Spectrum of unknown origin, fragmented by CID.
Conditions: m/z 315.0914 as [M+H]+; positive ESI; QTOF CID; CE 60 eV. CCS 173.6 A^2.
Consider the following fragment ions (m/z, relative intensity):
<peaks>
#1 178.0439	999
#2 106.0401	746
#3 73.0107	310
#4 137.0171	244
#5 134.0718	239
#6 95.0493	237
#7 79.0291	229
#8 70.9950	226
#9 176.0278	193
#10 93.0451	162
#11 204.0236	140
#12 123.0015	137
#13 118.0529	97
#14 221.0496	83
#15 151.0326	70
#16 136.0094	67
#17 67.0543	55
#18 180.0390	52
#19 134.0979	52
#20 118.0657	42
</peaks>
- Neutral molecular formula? C15H14N4O2S
- Structure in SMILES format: Cc1nc(-c2ncccn2)sc1C(=O)NC(C)c1ccco1
